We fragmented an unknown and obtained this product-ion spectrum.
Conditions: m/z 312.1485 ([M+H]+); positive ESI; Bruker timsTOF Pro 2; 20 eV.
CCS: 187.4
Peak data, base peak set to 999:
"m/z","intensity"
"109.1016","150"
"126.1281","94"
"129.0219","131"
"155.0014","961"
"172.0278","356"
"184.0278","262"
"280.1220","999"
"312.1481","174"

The [M+H]+ assignment implies a neutral mass of 312.1485 - 1.0073 = 311.1412 Da.
Elemental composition C15H22ClN3O2 (+3.8 ppm, RDBE 6), picked from 28 formulas within 10 ppm.
Explaining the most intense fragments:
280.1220 C14H19ClN3O+, loss of methanol (CH4O)
184.0278 C7H7ClN3O+, loss of C8H16O
172.0278 C6H7ClN3O+, loss of C9H16O
155.0014 C6H4ClN2O+, loss of C9H19NO
109.1016 C8H13+, loss of C7H10ClN3O2
Identification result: 1-(5-chloropyridin-3-yl)-3-[2-(4-methoxycyclohexyl)ethyl]urea (C15H22ClN3O2) with SMILES COC1CCC(CCNC(=O)Nc2cncc(Cl)c2)CC1.
